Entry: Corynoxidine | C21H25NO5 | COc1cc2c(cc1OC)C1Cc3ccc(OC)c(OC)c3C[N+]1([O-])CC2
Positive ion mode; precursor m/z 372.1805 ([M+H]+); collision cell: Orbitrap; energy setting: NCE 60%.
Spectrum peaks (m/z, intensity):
[91.054, 11] <C7H7+>
[121.065, 20] <C8H9O+>
[135.080, 15] <C9H11O+>
[149.059, 100] <C9H9O2+>
[150.067, 52] <C9H10O2+>
[163.075, 24] <C10H11O2+>
[164.083, 22] <C10H12O2+>
[165.091, 25] <C10H13O2+>
[190.086, 29] <C11H12NO2+>
[191.094, 21] <C11H13NO2+>
[208.097, 17] <C11H14NO3+>
[338.138, 20] <C20H20NO4+>
